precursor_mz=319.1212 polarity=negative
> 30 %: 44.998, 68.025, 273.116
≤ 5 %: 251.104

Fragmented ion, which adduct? [M+HCOO]-
Proposed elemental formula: C14H15FN4O
Losses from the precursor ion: CH2O2 (formic acid from the adduct) to 273.116
Compound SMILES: Cc1cc(C(=O)NC2CC(n3cncn3)C2)ccc1F
Instrument: Orbitrap ID-X
Energy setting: stepped or merged NCE 15/20/60
